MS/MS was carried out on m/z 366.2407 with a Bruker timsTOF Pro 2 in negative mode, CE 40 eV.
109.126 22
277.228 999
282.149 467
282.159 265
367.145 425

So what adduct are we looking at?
[M+HCOO]-
Formulas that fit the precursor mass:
C15H32FN3O3 (-0.8 ppm), C16H36NO3P (-2.4 ppm), C18H31N3O2 (+2.7 ppm), C17H36ClNO2 (-3.0 ppm), C13H32ClN7 (+5.4 ppm); 10 CHNOPSFCl formulas within 10 ppm
Which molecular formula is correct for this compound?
C18H31N3O2
Molecular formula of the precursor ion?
C19H32N3O4-
Enter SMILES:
NC(=O)N1CCC(C(=O)NC2CCC3(CCCCC3)CC2)CC1
